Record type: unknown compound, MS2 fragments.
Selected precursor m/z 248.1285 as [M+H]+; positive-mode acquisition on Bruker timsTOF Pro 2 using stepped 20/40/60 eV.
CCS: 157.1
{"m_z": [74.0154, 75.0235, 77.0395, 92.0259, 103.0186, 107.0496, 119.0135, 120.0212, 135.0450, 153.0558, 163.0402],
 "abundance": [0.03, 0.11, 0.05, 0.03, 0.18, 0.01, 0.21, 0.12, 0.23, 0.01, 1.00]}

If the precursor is [M+H]+, then M = 248.1285 - 1.0073 = 247.1212 Da.
9 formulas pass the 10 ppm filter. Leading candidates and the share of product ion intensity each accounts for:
C7H17N7OS -1.2 ppm, 56%
C14H17NO3 +1.5 ppm, 100%
C12H19F2NS +2.4 ppm, 54%
C9H18ClN5O +5.0 ppm, 12%
C7H14FN7O2 +7.8 ppm, 24%
Going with C14H17NO3 here - most fragments fit it, +1.5 ppm off, RDBE 7.
Here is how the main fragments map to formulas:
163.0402 C9H7O3+, loss of C5H11N
135.0450 C8H7O2+, loss of C6H11NO
120.0212 C7H4O2+, loss of C7H14NO
119.0135 C7H3O2+, loss of C7H15NO
103.0186 C7H3O+, loss of C7H15NO2
77.0395 C6H5+, loss of C8H13NO3; phenyl
75.0235 C6H3+, loss of C8H15NO3
Bond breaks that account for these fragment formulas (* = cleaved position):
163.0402 *C(=O)c1ccc(C(=O)OC)cc1
135.0450 *c1ccc(C(=O)OC)cc1
120.0212 *OC(=O)c1ccc(*)cc1
119.0135 *OC(=O)c1ccc(*)cc1
Confirmed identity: methyl 4-[cyclopropyl(ethyl)carbamoyl]benzoate, C14H17NO3, CCN(C(=O)c1ccc(C(=O)OC)cc1)C1CC1
